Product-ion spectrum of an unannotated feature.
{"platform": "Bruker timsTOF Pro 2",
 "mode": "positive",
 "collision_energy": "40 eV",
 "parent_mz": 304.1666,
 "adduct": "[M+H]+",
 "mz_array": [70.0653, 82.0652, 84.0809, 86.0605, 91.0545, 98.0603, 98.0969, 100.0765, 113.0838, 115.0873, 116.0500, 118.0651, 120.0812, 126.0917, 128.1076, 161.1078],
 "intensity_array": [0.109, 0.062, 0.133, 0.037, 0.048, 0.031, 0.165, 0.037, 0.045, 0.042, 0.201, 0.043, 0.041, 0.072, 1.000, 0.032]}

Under [M+H]+, neutral M equals 304.1666 - 1.0073 = 303.1593 Da.
Mass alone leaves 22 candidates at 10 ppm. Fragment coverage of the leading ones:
C16H21N3O3 +3.4 ppm, 100%
C10H22N7O2P +6.8 ppm, 90%
C9H18FN9O2 +8.5 ppm, 90%
C21H21NO -9.9 ppm, 96%
The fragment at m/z 161.1078 argues against C21H21NO, since only C16H21N3O3 gives a fit, namely C10H13N2+.
C16H21N3O3 accounts for the largest share of fragment intensity and is selected (+3.4 ppm, RDBE 8).
So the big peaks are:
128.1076 C7H14NO+, loss of C9H8N2O2
126.0917 C7H12NO+, loss of C9H10N2O2
113.0838 C6H11NO+, loss of C10H11N2O2
100.0765 C5H10NO+, loss of C11H12N2O2; methylene-morpholinium
98.0969 C6H12N+, loss of C10H10N2O3
91.0545 C7H7+, loss of C9H15N3O3
84.0809 C5H10N+, loss of C11H12N2O3
82.0652 C5H8N+, loss of C11H14N2O3
70.0653 C4H8N+, loss of C12H14N2O3
Fragments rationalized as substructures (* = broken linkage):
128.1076 *CCN1CCOC(C)C1
126.0917 *CCN1CCOC(C)C1
113.0838 *CN1CCOC(C)C1
100.0765 *N1CCOC(C)C1
The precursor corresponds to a C16H21N3O3 species with structure C1(C)CN(CCn2c(-c3ccccc3C)noc2=O)CCO1.
